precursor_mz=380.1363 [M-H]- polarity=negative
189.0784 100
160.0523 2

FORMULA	C19H19N5O4
GROUPS	ester; urea; benzene ring; pyrazole; pyrimidine
SMILES	c1c[nH]n2c(=O)c3c(nc12)CCN(C(=O)Nc1ccc(C(=O)OCC)cc1)C3
NAME	ethyl 4-({[9-oxo-1,5,6,9-tetrahydropyrazolo[1,5-a]pyrido[4,3-d]pyrimidin-7(8H)-yl]carbonyl}amino)benzoate
INSTRUMENT	Orbitrap ID-X
COLLISION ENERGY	NCE 30
